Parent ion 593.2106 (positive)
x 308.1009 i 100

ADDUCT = [2M+Na]+
NEUTRAL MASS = 285.1113
FORMULA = C15H15N3O3
FRAGMENTS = 308.1009 C15H15N3NaO3+
INSTRUMENT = Bruker timsTOF Pro 2
COLLISION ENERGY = 20 eV
CCS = 233.8
